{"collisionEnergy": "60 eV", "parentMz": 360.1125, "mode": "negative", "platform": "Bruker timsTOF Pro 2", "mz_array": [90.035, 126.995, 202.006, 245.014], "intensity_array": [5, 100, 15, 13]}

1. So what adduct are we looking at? [M-H]-
2. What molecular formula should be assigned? C18H20ClN3O3
3. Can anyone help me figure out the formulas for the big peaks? 245.014 C12H6ClN2O2-, 202.006 C11H5ClNO-, 126.995 C6H4ClO-
4. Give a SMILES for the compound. CC1CN(C(=O)Nc2ccnc(Oc3ccccc3Cl)c2)CC(C)O1
